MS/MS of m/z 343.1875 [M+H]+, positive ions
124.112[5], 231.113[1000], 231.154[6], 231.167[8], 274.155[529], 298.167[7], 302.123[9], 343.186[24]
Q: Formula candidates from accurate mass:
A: C13H27FN2O7 (0.0 ppm), C17H22N6O2 (-0.6 ppm), C19H25F3O2 (-1.3 ppm); 21 CHNOPSFCl formulas within 5 ppm
Q: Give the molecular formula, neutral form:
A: C17H22N6O2
Q: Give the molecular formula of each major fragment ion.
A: 274.155 C15H20N3O2+, 231.113 C13H15N2O2+
Q: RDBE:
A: 10
Q: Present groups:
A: amide; aniline nitrogen; benzene ring; piperidine
Q: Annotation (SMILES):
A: n1cnn(CCNC(=O)c2ccc(N3CCCC(C(N)=O)C3)cc2)c1
Q: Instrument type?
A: Orbitrap ID-X
Q: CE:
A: 20% (normalized)
